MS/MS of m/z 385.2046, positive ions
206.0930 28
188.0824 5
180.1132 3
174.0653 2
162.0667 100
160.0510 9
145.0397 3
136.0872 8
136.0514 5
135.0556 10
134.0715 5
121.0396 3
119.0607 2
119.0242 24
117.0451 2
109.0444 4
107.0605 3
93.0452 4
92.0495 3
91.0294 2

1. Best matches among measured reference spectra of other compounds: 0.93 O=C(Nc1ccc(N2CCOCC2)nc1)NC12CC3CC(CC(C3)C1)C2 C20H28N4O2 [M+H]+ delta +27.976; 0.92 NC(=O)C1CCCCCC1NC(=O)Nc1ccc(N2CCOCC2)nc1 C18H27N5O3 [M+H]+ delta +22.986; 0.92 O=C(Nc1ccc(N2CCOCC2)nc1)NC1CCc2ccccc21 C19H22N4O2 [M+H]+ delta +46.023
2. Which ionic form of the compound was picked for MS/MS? [M+H]+
3. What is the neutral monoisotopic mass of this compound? 384.1962
4. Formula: C21H25FN4O2
5. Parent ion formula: C21H26FN4O2+
6. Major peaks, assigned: 206.0930 C10H12N3O2+; 188.0824 C10H10N3O+; 162.0667 C8H8N3O+; 160.0510 C8H6N3O+; 136.0872 C7H10N3+; 135.0556 C7H7N2O+; 134.0715 C7H8N3+; 119.0242 C6H3N2O+
7. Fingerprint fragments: 109.0444 = fluorobenzyl
8. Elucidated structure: O=C(Nc1ccc(N2CCOCC2)nc1)NC1(c2ccc(F)cc2)CCCC1
9. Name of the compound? 3-[1-(4-fluorophenyl)cyclopentyl]-1-[6-(morpholin-4-yl)pyridin-3-yl]urea
10. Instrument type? Bruker timsTOF Pro 2
11. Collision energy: 60 eV
12. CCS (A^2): 199.5
